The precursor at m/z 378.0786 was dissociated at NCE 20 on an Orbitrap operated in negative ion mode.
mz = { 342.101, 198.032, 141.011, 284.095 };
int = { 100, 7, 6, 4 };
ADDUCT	[M+Cl]-
FORMULA	C18H18ClN3O2
FRAGMENTS	342.101 C18H17ClN3O2-, 284.095 C16H15ClN3-, 198.032 C9H9ClNO2-, 141.011 C7H6ClO-
GROUPS	amide; benzene ring; imidazole; aryl chloride
SMILES	Cc1cc(Cl)ccc1OCC(=O)NCCc1nc2ccccc2[nH]1
